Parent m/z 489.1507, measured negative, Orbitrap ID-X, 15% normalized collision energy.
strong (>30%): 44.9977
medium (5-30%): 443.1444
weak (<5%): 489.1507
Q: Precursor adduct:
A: [M+HCOO]-
Q: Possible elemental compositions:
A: C22H23F2N4O2P (-0.4 ppm), C21H19F3N6O2 (+0.8 ppm), C15H29FN4O6S2 (+2.8 ppm), C19H24F3N4O3P (-3.0 ppm); 124 CHNOPSFCl formulas within 5 ppm
Q: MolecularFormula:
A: C21H19F3N6O2
Q: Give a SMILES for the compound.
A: O=C(Cn1cnc2ncccc2c1=O)N1CC2CN(c3ccc(C(F)(F)F)cn3)CC2C1
